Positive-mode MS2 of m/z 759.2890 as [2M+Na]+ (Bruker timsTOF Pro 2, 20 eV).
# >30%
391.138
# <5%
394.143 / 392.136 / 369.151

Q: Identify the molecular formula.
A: C19H20N4O4
